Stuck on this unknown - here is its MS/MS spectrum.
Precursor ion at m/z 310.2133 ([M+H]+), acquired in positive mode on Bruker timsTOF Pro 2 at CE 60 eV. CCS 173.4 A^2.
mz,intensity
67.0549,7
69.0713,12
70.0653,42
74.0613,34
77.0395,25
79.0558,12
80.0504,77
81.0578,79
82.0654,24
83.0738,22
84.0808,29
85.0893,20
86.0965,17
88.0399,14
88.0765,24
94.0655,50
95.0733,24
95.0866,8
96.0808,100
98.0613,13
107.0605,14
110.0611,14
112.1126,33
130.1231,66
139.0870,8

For [M+H]+ the neutral molecule weighs 310.2133 - 1.0073 = 309.2060.
Exam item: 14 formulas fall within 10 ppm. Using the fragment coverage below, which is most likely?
C16H27N3O3 +2.5 ppm, 100%
C14H24FN7 -5.5 ppm, 87%
C10H28N7O2P +5.9 ppm, 74%
C9H24FN9O2 +7.5 ppm, 91%
C11H25F2N7O -9.2 ppm, 87%
C16H27N3O3 explains the most fragment signal, so it is taken as the formula (+2.5 ppm, 5 rings plus double bonds).
Working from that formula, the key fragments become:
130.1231 C7H16NO+, loss of C9H12N2O2
112.1126 C7H14N+, loss of C9H14N2O3
96.0808 C6H10N+, loss of C10H18N2O3
94.0655 C6H8N+, loss of C10H20N2O3
84.0808 C5H10N+, loss of C11H18N2O3
81.0578 C5H7N+, loss of C11H21N2O3
80.0504 C5H6N+, loss of C11H22N2O3
74.0613 C3H8NO+, loss of C13H20N2O2
70.0653 C4H8N+, loss of C12H20N2O3
Substructures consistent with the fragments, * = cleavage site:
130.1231 *N1CCOC(C)(CC)C1
The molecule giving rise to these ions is CCC1(C)CN(C(=O)NCC(C)c2c(C)noc2C)CCO1 (C16H27N3O3).
Other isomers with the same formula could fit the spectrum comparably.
